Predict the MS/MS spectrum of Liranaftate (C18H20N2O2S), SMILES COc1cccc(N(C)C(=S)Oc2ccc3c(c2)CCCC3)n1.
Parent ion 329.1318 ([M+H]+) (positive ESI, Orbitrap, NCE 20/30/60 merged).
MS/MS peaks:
abundant: 91.054, 126.055, 149.096, 165.066, 181.043, 188.107
less abundant: 93.021, 108.044, 116.062, 129.070, 131.085, 159.091, 160.112, 329.132
low abundance: 53.038, 80.049, 103.054, 115.054, 118.065, 197.038
